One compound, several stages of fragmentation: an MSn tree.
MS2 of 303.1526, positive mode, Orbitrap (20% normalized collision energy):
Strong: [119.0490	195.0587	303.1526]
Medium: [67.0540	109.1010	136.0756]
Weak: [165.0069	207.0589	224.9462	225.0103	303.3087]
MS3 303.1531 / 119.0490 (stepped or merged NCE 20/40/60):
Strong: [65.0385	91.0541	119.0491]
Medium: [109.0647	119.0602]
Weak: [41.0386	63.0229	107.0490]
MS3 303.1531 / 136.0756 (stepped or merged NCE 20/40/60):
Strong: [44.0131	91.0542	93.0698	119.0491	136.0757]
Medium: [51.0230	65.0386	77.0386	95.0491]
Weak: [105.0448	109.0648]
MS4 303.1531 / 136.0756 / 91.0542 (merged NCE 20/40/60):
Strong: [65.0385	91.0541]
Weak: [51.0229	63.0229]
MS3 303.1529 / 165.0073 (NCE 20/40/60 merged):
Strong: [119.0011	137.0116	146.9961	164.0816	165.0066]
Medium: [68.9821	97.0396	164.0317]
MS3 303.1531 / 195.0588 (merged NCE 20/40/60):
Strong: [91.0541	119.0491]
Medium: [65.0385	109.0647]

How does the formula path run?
C17H23N2OS+, minus C9H16N2S gives C8H7O+
C17H23N2OS+, minus C9H13NS gives C8H10NO+, minus CH3NO gives C7H7+
C17H23N2OS+, minus C8H12 gives C9H11N2OS+
- Ionization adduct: [M+H]+
- Proposed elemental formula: C17H22N2OS
- Can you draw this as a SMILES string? Cc1ccccc1C(=O)NC(=S)NCCC1=CCCCC1
- Record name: N-({[2-(1-cyclohexen-1-yl)ethyl]amino}carbonothioyl)-2-methylbenzamide
